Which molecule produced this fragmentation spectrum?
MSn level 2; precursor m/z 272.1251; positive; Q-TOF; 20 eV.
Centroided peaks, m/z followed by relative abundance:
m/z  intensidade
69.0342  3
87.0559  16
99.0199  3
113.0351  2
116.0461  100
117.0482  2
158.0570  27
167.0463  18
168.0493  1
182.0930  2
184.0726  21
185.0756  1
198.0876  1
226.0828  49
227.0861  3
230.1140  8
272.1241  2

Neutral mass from [M+H]+: 272.1251 - 1.0073 = 271.1178 Da.
Mass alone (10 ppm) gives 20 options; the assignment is C11H17N3O5, error +3.7 ppm, RDBE 5.
The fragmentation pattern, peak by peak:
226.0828 C9H12N3O4+, loss of ethanol (C2H6O)
184.0726 C7H10N3O3+, loss of C4H8O2
167.0463 C7H7N2O3+, loss of C4H11NO2
158.0570 C5H8N3O3+, loss of C6H10O2
116.0461 C3H6N3O2+, loss of C8H12O3
Assign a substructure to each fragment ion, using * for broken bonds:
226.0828 *C1COCC1NC(=O)Cn1nc(C)oc1=O
184.0726 *CC(*)NC(=O)Cn1nc(C)oc1=O
158.0570 *NC(=O)Cn1nc(C)oc1=O
The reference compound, CCOC1COCC1NC(=O)Cn1nc(C)oc1=O, has the formula C11H17N3O5.
